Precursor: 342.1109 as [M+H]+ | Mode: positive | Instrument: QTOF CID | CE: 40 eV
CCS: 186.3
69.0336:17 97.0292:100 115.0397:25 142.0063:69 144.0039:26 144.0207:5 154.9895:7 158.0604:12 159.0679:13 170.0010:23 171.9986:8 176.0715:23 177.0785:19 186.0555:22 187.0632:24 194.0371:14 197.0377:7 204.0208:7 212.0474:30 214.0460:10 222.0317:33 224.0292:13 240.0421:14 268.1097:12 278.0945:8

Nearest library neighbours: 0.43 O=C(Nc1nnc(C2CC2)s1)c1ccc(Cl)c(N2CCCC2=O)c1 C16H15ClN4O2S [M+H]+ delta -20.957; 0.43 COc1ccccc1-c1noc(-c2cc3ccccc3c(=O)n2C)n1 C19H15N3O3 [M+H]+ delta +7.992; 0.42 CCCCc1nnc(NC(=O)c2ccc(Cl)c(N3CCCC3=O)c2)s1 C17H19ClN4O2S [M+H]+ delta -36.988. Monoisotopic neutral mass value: 341.1030. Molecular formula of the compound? C16H20ClNO5. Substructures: carboxylic acid, amide, benzene ring, aryl chloride. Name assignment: 2-{[3-chloro-4-(2-methylpropoxy)phenyl]carbamoyl}oxolane-2-carboxylic acid. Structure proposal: CC(C)COc1ccc(NC(=O)C2(C(=O)O)CCCO2)cc1Cl.
